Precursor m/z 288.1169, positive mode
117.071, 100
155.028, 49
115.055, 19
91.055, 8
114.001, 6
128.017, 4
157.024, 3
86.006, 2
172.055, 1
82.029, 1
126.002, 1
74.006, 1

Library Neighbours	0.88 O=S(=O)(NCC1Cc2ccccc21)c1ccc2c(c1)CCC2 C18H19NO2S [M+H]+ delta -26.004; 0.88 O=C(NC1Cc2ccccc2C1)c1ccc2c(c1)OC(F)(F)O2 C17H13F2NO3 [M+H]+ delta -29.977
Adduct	[M+H]+
Formula	C15H17N3OS
Precursor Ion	C15H18N3OS+
Groups	amide; benzene ring
Smiles	CNc1snc(C)c1C(=O)NC1CCc2ccccc21
Name	N-(2,3-dihydro-1H-inden-1-yl)-3-methyl-5-(methylamino)-1,2-thiazole-4-carboxamide
Instrument	Bruker timsTOF Pro 2
Collision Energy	40 eV
Ccs	170.6
